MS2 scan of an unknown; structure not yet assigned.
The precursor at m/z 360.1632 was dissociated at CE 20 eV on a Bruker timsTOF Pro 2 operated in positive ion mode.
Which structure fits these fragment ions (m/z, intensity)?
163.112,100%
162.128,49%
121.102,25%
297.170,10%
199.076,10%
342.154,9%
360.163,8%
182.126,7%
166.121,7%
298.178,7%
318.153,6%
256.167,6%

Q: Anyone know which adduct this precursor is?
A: [M+H]+
Q: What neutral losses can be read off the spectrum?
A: H2O (water) to 342.154
Q: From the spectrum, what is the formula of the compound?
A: C20H25NO3S
Q: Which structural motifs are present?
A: amide, benzene ring, furan
Q: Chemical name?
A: 3-(methanesulfinylmethyl)-N-(2,6,6-trimethyl-4,5,6,7-tetrahydro-1-benzofuran-4-yl)benzamide
Q: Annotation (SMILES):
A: Cc1cc2c(o1)CC(C)(C)CC2NC(=O)c1cccc(CS(C)=O)c1
